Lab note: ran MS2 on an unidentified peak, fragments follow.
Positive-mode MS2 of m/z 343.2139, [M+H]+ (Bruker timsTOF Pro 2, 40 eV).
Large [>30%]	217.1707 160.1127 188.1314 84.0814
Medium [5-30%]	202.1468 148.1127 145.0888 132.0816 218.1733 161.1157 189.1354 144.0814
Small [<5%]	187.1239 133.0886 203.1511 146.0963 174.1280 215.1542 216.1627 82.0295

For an [M+H]+ ion, the uncharged species has mass 343.2139 - 1.0073 = 342.2066 Da.
The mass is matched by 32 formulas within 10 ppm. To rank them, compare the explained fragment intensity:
C19H26N4O2 +3.1 ppm, 100%
C12H23FN10O +7.6 ppm, 98%
C16H27FN4O3 -0.3 ppm, 97%
C9H24F2N10O2 +4.2 ppm, 97%
C16H30N4O2S -6.8 ppm, 97%
Parsimony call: C19H26N4O2 (+3.1 ppm, RDBE 9) beats C12H23FN10O, which covers the fragments equally but needs more heteroatom kinds.
Reading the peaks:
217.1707 C14H21N2+, loss of C5H6N2O2
202.1468 C13H18N2+, loss of C6H9N2O2
188.1314 C12H16N2+, loss of C7H11N2O2
160.1127 C11H14N+, loss of C8H13N3O2
84.0814 C5H10N+, loss of C14H17N3O2
Which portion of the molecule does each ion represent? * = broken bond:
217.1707 *C(C)N1CCN(c2cc(C)ccc2C)CC1
188.1314 *N1CCN(c2cc(C)ccc2C)CC1
All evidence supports C19H26N4O2 with the connectivity Cc1ccc(C)c(N2CCN(C(C)C(=O)Nc3cc(C)no3)CC2)c1.
